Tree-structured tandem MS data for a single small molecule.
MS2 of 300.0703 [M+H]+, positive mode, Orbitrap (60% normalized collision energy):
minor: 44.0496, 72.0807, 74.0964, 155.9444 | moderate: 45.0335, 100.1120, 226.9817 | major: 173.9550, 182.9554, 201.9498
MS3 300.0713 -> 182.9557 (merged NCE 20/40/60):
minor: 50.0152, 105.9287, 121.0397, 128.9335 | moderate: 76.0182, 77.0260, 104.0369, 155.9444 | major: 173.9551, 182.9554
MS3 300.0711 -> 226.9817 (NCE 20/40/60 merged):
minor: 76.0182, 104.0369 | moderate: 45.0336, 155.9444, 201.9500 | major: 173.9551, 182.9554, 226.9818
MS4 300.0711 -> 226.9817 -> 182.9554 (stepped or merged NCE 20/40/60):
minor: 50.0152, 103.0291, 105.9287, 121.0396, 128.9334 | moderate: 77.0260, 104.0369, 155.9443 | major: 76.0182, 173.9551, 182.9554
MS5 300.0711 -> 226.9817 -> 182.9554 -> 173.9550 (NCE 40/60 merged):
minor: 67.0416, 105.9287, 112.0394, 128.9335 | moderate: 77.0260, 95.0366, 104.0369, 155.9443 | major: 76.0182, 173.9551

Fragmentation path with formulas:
C12H19BrN3O+ -(C6H15NO)-> C6H4BrN2+
C12H19BrN3O+ -(C4H11N)-> C8H8BrN2O+ -(C2H4O)-> C6H4BrN2+
{"formula": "C12H18BrN3O", "smiles": "CCN(CC)CCNC(=O)c1ccc(Br)cn1"}
